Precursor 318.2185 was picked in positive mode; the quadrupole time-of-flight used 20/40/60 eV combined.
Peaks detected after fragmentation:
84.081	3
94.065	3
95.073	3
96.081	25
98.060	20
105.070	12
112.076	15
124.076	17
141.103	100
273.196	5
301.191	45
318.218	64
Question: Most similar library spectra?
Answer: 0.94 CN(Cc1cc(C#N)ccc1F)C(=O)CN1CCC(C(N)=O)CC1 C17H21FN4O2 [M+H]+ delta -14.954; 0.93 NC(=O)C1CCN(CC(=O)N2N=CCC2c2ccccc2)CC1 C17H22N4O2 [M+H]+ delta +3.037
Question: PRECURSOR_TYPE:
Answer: [M+H]+
Question: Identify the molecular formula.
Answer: C18H27N3O2
Question: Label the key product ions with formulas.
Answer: 301.191 C18H25N2O2+; 273.196 C17H25N2O+; 141.103 C7H13N2O+; 124.076 C7H10NO+; 112.076 C6H10NO+; 105.070 C8H9+; 98.060 C5H8NO+; 96.081 C6H10N+
Question: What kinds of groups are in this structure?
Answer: amide; tertiary amine; benzene ring; piperidine
Question: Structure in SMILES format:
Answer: Cc1ccccc1CC(C)NC(=O)CN1CCC(C(N)=O)CC1
